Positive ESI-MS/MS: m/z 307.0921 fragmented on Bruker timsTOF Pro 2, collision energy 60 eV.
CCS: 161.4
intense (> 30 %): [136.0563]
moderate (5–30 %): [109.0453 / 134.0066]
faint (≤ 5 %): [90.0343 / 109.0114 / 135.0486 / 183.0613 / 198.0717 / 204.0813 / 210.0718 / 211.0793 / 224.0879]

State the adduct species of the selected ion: [M+H]+. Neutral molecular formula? C15H15FN2O2S. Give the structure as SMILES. NS(=O)(=O)c1ccccc1CN1CCc2c(F)cccc21.
